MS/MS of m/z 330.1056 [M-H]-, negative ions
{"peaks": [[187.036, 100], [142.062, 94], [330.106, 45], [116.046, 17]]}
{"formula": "C12H21N5O2S2", "fragments": "187.036 C7H11N2S2-; 142.062 C5H8N3O2-; 116.046 C3H6N3O2-", "class": "Azoles / Thiazoles", "smiles": "CNC(=C[N+](=O)[O-])NCCSCc1csc(CN(C)C)n1", "name": "Axid Ar", "instrument": "Orbitrap ID-X", "collision_energy": "15% (normalized)"}
